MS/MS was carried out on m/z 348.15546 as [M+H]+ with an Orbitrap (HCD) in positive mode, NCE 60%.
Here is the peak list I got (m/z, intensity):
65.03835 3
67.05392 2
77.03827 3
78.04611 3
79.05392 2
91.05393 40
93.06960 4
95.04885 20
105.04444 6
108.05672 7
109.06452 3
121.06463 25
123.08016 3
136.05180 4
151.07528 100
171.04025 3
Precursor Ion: C17H22N3O5+
Formula: C17H21N3O5
Smiles: CCOC(=O)c1cc(C(=O)NCc2cc(OC)cc(OC)c2)nn1C
